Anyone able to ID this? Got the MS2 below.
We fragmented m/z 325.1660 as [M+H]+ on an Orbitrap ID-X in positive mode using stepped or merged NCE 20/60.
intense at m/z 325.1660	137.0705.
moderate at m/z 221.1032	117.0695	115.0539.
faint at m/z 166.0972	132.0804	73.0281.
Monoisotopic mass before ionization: 324.1586. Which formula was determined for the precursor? C18H21N4O2+. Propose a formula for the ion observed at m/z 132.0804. C9H10N+. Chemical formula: C18H20N4O2. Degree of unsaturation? 11. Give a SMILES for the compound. O=C(c1cc(N2CCOCC2)ncn1)N1CCc2ccccc2C1.
